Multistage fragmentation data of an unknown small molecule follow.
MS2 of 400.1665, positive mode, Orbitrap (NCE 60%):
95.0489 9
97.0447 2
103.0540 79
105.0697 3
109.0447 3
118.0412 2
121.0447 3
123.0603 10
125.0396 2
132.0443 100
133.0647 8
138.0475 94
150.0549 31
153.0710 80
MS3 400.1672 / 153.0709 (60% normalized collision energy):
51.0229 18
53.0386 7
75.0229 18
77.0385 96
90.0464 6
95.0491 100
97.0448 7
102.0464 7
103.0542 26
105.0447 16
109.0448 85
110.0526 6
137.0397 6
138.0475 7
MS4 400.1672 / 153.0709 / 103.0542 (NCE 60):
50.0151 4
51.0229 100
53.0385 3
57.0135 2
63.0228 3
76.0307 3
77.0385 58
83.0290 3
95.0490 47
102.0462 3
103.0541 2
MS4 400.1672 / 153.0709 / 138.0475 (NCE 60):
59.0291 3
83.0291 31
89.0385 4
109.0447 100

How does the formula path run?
C21H23FN3O4+, minus C12H13N3O3 gives C9H10FO+, minus CH3FO gives C8H7+
C21H23FN3O4+, minus C12H13N3O3 gives C9H10FO+, minus CH3 gives C8H7FO+
Adduct	[M+H]+
Formula	C21H22FN3O4
Smiles	CCn1c(=O)c2ccccc2n(CC(=O)NC(C)c2cc(F)ccc2OC)c1=O
